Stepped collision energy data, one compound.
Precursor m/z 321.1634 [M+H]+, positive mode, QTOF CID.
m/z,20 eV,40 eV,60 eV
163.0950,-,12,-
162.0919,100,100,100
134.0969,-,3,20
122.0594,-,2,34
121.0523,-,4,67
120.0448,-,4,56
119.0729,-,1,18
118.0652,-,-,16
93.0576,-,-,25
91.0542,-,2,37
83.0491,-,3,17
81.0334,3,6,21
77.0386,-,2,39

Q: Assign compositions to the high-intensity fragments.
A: 162.0919 C10H12NO+; 134.0969 C9H12N+; 122.0594 C7H8NO+; 121.0523 C7H7NO+; 120.0448 C7H6NO+; 119.0729 C8H9N+; 118.0652 C8H8N+; 93.0576 C6H7N+
Q: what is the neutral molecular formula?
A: C17H24N2O2S
Q: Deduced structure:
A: Cc1cc(C(=O)N2CCSC3COCCC32)c(C)n1C1CC1
